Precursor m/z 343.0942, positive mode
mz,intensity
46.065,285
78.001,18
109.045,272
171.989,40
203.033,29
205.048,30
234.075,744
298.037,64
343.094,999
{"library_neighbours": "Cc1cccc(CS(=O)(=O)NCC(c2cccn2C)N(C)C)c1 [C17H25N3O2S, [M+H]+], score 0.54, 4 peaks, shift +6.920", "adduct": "[M+H]+", "neutral_mass": "342.0872", "formula": "C15H19FN2O2S2", "precursor_ion": "C15H20FN2O2S2+", "fragments": "298.037 C13H13FNO2S2+; 171.989 C6H6NOS2+; 109.045 C7H6F+; 46.065 C2H8N+", "diagnostic_ions": "109.045 = fluorobenzyl", "smiles": "c1sccc1C(CNS(=O)(=O)Cc1ccc(F)cc1)N(C)C", "instrument": "Orbitrap ID-X", "collision_energy": "15% (normalized)"}
